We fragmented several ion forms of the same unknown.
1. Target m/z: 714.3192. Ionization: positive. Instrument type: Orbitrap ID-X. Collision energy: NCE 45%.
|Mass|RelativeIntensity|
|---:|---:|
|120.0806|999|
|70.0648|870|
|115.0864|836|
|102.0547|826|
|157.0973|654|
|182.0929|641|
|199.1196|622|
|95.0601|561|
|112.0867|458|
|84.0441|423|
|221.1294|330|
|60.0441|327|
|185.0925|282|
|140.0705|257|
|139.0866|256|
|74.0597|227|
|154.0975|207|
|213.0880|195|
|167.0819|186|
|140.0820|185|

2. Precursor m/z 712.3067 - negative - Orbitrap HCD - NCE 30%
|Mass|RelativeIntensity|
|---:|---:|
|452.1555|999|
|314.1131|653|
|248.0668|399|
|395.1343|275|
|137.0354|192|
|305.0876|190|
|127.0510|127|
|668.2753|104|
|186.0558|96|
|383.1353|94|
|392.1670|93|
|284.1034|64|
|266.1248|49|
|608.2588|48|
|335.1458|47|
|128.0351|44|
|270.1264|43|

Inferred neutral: 713.3119 from 714.3192 as [M+H]+; 713.3140 from 712.3067 as [M-H]-
- Elemental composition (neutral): C32H43N9O10
- Identify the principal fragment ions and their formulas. from the [M-H]- precursor, 608.2588 C28H34N9O7-; 284.1034 C15H14N3O3-; 248.0668 C11H10N3O4-; 137.0354 C6H5N2O2-; 127.0510 C5H7N2O2-
- Connectivity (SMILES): CC(=O)NC(CCCN=C(N)N)C(=O)NC(CCC(=O)O)C(=O)NC(C(=O)NC(Cc1ccccc1)C(=O)Nc1ccc([N+](=O)[O-])cc1)C(C)O
- Assigned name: RETF
